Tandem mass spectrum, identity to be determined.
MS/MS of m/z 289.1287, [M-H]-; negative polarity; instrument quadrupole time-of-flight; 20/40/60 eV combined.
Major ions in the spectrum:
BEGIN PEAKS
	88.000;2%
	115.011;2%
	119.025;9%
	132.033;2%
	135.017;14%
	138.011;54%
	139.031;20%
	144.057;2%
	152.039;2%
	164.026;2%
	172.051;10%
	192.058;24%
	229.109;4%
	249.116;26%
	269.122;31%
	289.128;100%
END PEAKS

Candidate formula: C12H17F3N4O. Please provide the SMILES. CCN1CCC(NC(=O)c2nc[nH]c2C(F)(F)F)CC1.
